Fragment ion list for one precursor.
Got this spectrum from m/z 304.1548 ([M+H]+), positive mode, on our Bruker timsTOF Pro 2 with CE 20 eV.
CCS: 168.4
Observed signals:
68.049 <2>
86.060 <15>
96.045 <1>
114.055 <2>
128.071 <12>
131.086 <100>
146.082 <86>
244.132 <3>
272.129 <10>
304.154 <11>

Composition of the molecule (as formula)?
C17H21NO4
Compound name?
methyl (1s,3s)-3-hydroxy-1-(1,2,3,4-tetrahydronaphthalene-1-amido)cyclobutane-1-carboxylate
Canonical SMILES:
COC(=O)C1(NC(=O)C2CCCc3ccccc32)CC(O)C1
